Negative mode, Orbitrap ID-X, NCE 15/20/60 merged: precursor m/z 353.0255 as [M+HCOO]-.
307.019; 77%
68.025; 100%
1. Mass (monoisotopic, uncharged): 308.0273
2. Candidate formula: C12H13BrN4O
3. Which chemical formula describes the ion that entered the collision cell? C13H14BrN4O3-
4. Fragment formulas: 307.019 C12H12BrN4O-
5. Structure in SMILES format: CC(Cn1cncn1)C(=O)Nc1ccc(Br)cc1
